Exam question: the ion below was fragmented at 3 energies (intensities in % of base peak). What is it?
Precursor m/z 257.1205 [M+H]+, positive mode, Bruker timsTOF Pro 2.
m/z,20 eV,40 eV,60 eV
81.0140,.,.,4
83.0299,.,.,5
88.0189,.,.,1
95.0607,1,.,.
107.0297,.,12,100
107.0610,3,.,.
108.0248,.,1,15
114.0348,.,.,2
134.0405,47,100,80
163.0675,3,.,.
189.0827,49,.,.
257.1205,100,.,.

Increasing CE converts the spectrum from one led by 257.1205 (C14H14FN4+) to one led by 107.0297 (C7H4F+).
{"fragments": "189.0827 C11H10FN2+; 134.0405 C8H5FN+; 107.0297 C7H4F+", "formula": "C14H13FN4", "smiles": "c1(C#N)ccc(CN2CC(n3cccn3)C2)c(F)c1", "name": "3-fluoro-4-{[3-(1H-pyrazol-1-yl)azetidin-1-yl]methyl}benzonitrile"}
